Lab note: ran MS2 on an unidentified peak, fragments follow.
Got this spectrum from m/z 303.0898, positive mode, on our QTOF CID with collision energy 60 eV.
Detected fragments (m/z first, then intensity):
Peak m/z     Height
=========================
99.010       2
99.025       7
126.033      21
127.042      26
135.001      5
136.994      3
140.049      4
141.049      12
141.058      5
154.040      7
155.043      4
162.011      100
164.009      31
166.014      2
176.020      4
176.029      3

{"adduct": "[M+H-H2O]+", "formula": "C16H17ClN2O3", "groups": "amide; alcohol; methoxy; benzene ring; pyridine; pyrrolidine; aryl chloride", "smiles": "c1(C(=O)N2CC(OC)CC2CO)ccc2ccc(Cl)cc2n1"}
